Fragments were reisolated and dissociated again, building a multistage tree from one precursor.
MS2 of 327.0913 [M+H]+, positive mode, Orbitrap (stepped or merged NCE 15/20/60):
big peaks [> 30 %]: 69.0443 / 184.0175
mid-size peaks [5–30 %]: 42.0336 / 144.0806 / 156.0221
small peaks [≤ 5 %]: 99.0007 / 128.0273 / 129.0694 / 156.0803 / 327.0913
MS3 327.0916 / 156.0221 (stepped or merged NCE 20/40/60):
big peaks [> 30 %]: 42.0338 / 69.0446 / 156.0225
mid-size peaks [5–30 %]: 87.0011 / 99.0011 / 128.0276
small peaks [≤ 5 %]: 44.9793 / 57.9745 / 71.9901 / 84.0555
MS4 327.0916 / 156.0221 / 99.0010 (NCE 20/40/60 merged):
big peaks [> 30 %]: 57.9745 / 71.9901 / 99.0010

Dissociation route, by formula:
C16H15N4O2S+, minus C11H9NO gives C5H6N3OS+, minus C2H3NO gives C3H3N2S+
Formula: C16H14N4O2S
Smiles: c12ccccc1cc(NC(=O)CSc1nc(=O)c(C)n[nH]1)cc2
